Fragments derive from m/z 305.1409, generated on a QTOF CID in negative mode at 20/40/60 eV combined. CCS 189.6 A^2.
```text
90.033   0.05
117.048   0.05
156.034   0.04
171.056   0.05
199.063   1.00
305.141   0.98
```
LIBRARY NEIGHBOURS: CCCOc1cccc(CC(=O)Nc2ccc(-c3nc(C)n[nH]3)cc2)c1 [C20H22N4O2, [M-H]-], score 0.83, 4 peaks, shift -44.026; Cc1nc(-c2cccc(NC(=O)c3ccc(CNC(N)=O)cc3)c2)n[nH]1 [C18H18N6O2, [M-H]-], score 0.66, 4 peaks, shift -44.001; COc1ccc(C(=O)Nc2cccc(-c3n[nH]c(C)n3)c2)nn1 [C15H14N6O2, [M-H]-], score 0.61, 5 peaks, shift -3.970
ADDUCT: [M-H]-
FORMULA: C18H18N4O
GROUPS: amide, benzene ring
SMILES: Cc1nc(-c2cccc(NC(=O)C(C)c3ccccc3)c2)n[nH]1
